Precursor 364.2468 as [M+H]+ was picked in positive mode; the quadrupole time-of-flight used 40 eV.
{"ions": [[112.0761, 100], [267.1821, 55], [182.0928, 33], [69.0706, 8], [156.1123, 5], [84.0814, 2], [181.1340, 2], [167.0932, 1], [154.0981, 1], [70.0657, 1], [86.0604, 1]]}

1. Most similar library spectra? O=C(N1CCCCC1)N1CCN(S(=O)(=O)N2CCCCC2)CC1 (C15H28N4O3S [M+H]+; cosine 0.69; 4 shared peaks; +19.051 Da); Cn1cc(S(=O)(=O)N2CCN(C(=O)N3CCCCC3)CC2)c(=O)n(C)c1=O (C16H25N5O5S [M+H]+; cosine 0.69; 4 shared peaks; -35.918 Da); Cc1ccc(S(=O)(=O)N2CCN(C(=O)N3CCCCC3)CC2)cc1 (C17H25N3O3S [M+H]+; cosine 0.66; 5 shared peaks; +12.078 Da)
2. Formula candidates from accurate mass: C16H34ClN5O2 (-1.6 ppm), C17H29N7O2 (+3.4 ppm), C16H33N3O6 (+7.1 ppm), C19H38ClNOS (+9.0 ppm); 21 CHNOPSFCl formulas within 10 ppm
3. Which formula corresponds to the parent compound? C17H29N7O2
4. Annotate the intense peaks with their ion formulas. 267.1821 C13H23N4O2+, 182.0928 C8H12N3O2+, 156.1123 C7H14N3O+, 112.0761 C6H10NO+, 69.0706 C5H9+
5. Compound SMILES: CCc1nncn1CCNC(=O)N1CCN(C(=O)N2CCCCC2)CC1
